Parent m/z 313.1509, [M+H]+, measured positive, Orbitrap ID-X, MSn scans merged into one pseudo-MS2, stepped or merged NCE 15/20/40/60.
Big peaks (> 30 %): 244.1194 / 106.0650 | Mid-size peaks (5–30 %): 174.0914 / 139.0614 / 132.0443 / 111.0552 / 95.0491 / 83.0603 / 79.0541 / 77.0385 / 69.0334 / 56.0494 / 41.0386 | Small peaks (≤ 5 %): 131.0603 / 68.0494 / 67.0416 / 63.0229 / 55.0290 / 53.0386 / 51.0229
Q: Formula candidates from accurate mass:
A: C12H26FN2O2PS (-0.1 ppm), C13H20N4O5 (+0.8 ppm), C15H30Cl2S (-2.9 ppm), C14H16N8O (-3.5 ppm), C14H27ClFO2P (+4.8 ppm); 17 CHNOPSFCl formulas within 5 ppm
Q: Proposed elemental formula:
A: C14H16N8O
Q: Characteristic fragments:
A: 77.0385 = phenyl
Q: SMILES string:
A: O=C(CCCn1cnnn1)Nc1ccc(Cn2cncn2)cc1
